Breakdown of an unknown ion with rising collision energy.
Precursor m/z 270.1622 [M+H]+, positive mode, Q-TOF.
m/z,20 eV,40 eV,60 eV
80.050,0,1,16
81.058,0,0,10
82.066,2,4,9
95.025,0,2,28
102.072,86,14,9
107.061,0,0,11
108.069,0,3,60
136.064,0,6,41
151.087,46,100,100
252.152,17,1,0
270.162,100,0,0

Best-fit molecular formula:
C13H20FN3O2
Structure, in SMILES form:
CC(C)(C)c1cc(C(=O)N2CC(F)CC2CO)[nH]n1
What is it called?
[(2S,4S)-1-(3-tert-butyl-1H-pyrazole-5-carbonyl)-4-fluoropyrrolidin-2-yl]methanol
